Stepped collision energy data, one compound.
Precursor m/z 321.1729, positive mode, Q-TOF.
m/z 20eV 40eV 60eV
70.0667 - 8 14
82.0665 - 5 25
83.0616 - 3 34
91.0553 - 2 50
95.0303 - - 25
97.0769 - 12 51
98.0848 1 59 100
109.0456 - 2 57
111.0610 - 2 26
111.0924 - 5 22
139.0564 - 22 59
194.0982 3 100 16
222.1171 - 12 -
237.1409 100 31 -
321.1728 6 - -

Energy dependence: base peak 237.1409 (C13H18FN2O+) at low CE -> 98.0848 (C5H10N2+) at high CE.
Adduct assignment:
[M+H]+
Identify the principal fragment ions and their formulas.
237.1409 C13H18FN2O+; 222.1171 C12H15FN2O+; 194.0982 C11H13FNO+; 139.0564 C8H8FO+; 111.0924 C6H11N2+; 111.0610 C7H8F+; 109.0456 C7H6F+; 98.0848 C5H10N2+
Empirical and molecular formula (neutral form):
C16H21FN4O2
In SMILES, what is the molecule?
Cc1noc(C2CN(CCOc3ccccc3F)CCN2C)n1
Compound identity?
4-[2-(2-fluorophenoxy)ethyl]-1-methyl-2-(3-methyl-1,2,4-oxadiazol-5-yl)piperazine
